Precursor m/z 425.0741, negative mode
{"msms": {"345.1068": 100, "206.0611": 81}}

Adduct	[M+Cl]-
Formula	C19H19FN2O4S
Instrument	Orbitrap ID-X
Collision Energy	NCE 20
